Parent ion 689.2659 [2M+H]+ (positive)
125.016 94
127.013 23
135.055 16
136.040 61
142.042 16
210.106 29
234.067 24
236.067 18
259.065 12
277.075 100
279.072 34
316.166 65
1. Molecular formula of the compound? C19H21ClN2O2
2. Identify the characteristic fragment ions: 125.016 = chlorobenzyl
3. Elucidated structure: Cc1cc(=O)c(C(=O)N(Cc2ccccc2Cl)C2CCCC2)c[nH]1
4. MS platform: Bruker timsTOF Pro 2
5. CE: 60 eV
6. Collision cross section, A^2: 254.8
